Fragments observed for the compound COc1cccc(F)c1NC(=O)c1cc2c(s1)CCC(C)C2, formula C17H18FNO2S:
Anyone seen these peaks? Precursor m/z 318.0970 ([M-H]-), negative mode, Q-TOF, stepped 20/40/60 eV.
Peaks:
318.0966 21
298.0911 100
283.0672 16
283.0639 19
282.0580 8
268.0443 10
151.0634 8
151.0591 42
105.0216 5
105.0192 2
Collision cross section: 180.8
